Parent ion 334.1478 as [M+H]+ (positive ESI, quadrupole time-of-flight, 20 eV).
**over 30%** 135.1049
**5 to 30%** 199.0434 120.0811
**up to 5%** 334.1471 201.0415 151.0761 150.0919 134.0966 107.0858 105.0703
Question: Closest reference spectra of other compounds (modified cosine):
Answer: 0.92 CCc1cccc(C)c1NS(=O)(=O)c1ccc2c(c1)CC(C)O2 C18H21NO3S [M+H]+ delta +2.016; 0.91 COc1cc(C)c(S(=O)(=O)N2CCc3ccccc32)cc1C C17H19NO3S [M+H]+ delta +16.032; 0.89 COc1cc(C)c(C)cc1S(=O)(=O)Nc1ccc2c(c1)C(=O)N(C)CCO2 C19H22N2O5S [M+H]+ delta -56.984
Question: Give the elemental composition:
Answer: C18H23NO3S
Question: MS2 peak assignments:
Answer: 199.0434 C9H11O3S+; 135.1049 C9H13N+; 120.0811 C8H10N+
Question: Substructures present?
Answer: methoxy; aniline nitrogen; sulfonamide; benzene ring
Question: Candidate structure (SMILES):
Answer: CCc1cccc(C)c1NS(=O)(=O)c1cc(C)c(C)cc1OC
